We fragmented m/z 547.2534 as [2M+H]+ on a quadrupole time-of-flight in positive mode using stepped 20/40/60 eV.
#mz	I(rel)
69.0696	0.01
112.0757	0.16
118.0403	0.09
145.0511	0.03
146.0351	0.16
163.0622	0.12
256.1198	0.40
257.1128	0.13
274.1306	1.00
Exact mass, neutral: 273.1226. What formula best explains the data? C13H15N5O2. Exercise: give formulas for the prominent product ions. 274.1306 C13H16N5O2+, 256.1198 C13H14N5O+, 163.0622 C7H7N4O+, 146.0351 C7H4N3O+, 145.0511 C7H5N4+, 118.0403 C6H4N3+, 112.0757 C6H10NO+. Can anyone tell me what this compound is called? N-(2-methyl-6-oxopiperidin-3-yl)-3H-imidazo[4,5-b]pyridine-5-carboxamide. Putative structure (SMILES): CC1NC(=O)CCC1NC(=O)c1ccc2nc[nH]c2n1.
